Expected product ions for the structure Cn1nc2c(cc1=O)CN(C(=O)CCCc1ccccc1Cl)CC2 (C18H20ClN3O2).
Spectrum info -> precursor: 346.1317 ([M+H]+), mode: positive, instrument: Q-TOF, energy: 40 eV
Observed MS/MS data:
125.0158 100, 166.0981 78, 346.1319 29, 164.0826 22, 135.0557 19, 165.0895 17, 121.0762 17, 138.1032 17, 181.0419 14, 137.0715 13,
149.0716 11
CCS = 176.1
